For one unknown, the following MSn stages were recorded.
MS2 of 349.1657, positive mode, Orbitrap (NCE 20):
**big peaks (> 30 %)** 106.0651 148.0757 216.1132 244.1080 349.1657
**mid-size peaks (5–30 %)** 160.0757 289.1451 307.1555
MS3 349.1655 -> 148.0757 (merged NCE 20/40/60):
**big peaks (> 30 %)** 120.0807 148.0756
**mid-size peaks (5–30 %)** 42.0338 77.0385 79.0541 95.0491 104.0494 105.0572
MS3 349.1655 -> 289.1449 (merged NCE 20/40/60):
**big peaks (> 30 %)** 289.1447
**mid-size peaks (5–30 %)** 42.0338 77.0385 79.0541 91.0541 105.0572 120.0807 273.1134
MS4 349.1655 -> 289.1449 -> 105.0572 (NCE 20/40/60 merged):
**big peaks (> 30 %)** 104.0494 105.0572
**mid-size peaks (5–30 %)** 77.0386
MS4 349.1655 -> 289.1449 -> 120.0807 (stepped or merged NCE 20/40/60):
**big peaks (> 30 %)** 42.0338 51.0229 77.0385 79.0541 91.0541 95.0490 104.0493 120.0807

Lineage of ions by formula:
C20H21N4O2+ -(C11H11N3O)-> C9H10NO+
C20H21N4O2+ -(C2H4O2)-> C18H17N4+ -(C11H10N3)-> C7H7N+
C20H21N4O2+ -(C2H4O2)-> C18H17N4+ -(C10H7N3)-> C8H10N+
ADDUCT	[M+H]+
FORMULA	C20H20N4O2
SMILES	CN(C)c1cccc(-c2nc(C3CC(=O)N(c4ccccc4)C3)no2)c1
